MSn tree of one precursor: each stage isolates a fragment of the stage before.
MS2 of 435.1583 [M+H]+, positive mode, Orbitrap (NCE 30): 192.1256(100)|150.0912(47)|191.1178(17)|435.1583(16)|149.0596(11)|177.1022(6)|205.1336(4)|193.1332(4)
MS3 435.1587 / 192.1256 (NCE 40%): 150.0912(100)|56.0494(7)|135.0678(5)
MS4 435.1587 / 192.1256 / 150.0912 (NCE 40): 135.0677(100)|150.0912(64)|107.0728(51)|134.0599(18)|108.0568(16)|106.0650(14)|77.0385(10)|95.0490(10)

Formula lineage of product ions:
C21H27N2O6S+, minus C10H11O5S gives C11H16N2O+, minus C2H4N gives C9H12NO+
1. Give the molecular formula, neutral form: C21H26N2O6S
2. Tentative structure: COc1cccc(N2CCN(S(=O)(=O)CCCOc3ccc4c(c3)OCO4)CC2)c1
